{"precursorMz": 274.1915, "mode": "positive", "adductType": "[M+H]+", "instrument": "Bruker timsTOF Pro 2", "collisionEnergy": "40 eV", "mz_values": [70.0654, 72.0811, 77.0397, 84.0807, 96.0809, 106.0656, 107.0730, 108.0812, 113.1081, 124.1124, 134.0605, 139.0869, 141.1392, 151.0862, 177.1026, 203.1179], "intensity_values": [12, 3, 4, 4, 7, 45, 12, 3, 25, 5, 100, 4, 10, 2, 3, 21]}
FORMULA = C16H23N3O
SMILES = Cc1ccncc1CC(=O)N1CCC(N2CCCC2)C1
NAME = 1-{[1,3'-bipyrrolidin]-1'-yl}-2-(4-methylpyridin-3-yl)ethan-1-one
